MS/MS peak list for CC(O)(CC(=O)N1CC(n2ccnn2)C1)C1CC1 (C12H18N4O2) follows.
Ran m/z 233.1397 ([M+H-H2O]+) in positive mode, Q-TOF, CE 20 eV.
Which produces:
>30%: 81.070 [C6H9+] 82.028 [C4H4NO+] 109.065 [C7H9O+] 123.056 233.140 [C12H17N4O+] | 5-30%: 79.055 [C6H7+] 125.083 [C5H9N4+] 150.091 [C9H12NO+] 151.061 [C6H7N4O+] | <5%: 95.025 122.096 [C8H12N+] 165.114 [C8H13N4+]
